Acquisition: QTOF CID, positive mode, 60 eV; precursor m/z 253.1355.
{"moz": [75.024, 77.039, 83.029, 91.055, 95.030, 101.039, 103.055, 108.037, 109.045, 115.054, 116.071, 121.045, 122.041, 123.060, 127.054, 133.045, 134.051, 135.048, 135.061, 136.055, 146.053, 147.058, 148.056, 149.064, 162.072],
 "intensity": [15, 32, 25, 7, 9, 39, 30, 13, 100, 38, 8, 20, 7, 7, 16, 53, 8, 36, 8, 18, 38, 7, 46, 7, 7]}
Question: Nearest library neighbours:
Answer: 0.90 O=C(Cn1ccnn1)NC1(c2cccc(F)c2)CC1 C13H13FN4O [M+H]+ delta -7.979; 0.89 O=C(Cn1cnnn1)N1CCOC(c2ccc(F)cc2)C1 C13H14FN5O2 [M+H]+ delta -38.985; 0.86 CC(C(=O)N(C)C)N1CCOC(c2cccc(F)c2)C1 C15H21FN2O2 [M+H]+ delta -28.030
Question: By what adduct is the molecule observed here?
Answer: [M+H]+
Question: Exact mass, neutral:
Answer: 252.1274
Question: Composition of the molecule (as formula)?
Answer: C13H17FN2O2
Question: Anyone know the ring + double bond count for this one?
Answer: 6
Question: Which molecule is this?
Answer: 1-[3-(3-fluorophenyl)piperazin-1-yl]-2-methoxyethan-1-one
Question: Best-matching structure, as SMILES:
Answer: C(OC)C(=O)N1CCNC(c2cccc(F)c2)C1
